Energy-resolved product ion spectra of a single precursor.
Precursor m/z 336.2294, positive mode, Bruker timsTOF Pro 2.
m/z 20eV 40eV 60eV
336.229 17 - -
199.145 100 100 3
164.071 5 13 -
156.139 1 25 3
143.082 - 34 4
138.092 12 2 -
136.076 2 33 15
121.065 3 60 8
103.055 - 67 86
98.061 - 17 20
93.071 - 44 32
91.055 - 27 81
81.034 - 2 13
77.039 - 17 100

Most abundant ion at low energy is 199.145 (C10H19N2O2+); at high energy it is 77.039 (C6H5+).
Adduct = [M+H]+
Fragments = 199.145 C10H19N2O2+, 164.071 C9H10NO2+, 156.139 C9H18NO+, 143.082 C6H11N2O2+, 138.092 C8H12NO+, 136.076 C8H10NO+, 121.065 C8H9O+, 103.055 C8H7+
Formula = C18H29N3O3
Smiles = CC(C)CN1CCOC(CNC(=O)N2CCCC2c2ccco2)C1
